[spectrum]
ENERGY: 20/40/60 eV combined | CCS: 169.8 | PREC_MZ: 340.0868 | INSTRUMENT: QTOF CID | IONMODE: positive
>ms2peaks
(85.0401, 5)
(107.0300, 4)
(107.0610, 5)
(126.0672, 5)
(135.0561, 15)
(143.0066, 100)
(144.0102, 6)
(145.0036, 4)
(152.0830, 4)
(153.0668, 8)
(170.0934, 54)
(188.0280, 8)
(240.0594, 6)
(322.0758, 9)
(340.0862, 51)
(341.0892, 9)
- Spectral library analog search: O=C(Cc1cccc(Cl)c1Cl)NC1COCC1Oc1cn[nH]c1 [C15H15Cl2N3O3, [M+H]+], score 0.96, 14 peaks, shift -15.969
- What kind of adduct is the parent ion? [M+H]+
- Monoisotopic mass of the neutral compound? 339.0786
- Possible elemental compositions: C15H15ClFN3O3 (+2.7 ppm), C14H18N3O3PS (-3.3 ppm), C13H14F5N3S (-9.8 ppm); 93 CHNOPSFCl formulas within 10 ppm
- Elemental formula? C15H15ClFN3O3
- NEUTRAL_LOSSES: H2O (water) to 322.0758
- Can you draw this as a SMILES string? Clc1cc(F)ccc1CC(=O)NC1COCC1Oc1cn[nH]c1
